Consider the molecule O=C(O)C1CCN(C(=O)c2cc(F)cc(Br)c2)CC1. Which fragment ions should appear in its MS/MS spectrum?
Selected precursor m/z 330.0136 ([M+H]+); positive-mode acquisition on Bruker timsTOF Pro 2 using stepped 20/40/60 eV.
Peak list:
5–30 %: 284.0088,312.0037,94.0218
> 30 %: 200.9364,172.9402,330.0141
Collision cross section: 165.3
